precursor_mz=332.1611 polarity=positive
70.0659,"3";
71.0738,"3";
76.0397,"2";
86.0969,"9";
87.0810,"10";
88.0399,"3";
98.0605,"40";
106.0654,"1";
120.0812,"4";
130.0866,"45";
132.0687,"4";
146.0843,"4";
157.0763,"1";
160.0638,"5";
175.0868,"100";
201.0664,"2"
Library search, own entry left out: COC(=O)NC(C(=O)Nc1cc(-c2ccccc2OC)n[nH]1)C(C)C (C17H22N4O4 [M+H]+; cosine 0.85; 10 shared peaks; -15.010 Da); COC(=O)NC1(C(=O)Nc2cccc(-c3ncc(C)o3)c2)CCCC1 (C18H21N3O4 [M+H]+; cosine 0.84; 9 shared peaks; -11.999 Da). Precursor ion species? [M+H]+. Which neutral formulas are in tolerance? C17H21N3O4 (+1.9 ppm), C15H18FN7O (-5.6 ppm), C10H18FN9O3 (+6.5 ppm), C10H26N3O7P (+9.0 ppm), C13H17N9O2 (+10.0 ppm); 44 CHNOPSFCl formulas within 10 ppm. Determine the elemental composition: C17H21N3O4. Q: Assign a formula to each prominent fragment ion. 175.0868 C10H11N2O+, 130.0866 C6H12NO2+, 98.0605 C5H8NO+, 87.0810 C5H11O+, 86.0969 C5H12N+. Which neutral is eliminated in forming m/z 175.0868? C7H11NO3. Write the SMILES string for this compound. COC(=O)NC(C(=O)Nc1cccc(-c2ncco2)c1C)C(C)C. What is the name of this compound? methyl N-[(1S)-2-methyl-1-{[2-methyl-3-(1,3-oxazol-2-yl)phenyl]carbamoyl}propyl]carbamate. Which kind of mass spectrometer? Bruker timsTOF Pro 2. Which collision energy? 40 eV. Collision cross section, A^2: 172.2.
